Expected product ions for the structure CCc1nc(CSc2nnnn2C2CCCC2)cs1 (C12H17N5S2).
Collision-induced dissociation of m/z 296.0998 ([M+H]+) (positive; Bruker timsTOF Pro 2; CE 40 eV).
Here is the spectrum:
126.0379 → 999
102.9676 → 479
158.0102 → 346
76.9520 → 162
70.9955 → 161
114.0379 → 144
Ion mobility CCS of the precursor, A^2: 167.3
